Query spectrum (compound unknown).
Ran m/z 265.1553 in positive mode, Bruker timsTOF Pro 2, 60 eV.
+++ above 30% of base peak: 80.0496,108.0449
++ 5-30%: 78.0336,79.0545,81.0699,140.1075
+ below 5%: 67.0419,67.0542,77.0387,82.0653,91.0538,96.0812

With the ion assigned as [M+H]+, the free molecule has mass 265.1553 - 1.0073 = 264.1480.
Accurate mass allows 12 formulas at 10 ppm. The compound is C14H20N2O3 (+2.4 ppm, 6 rings plus double bonds).
With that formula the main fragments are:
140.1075 C8H14NO+, loss of C6H7NO2
108.0449 C6H6NO+, loss of C8H15NO2
82.0653 C5H8N+, loss of C9H13NO3
81.0699 C6H9+, loss of C8H12N2O3
80.0496 C5H6N+, loss of C9H15NO3
79.0545 C6H7+, loss of C8H14N2O3
78.0336 C5H4N+, loss of C9H17NO3
77.0387 C6H5+, loss of C8H16N2O3
67.0542 C5H7+, loss of C9H14N2O3
Solution: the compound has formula C14H20N2O3 and SMILES O=C(O)CCC1CCCCN1C(=O)c1cccn1C.
Stereochemistry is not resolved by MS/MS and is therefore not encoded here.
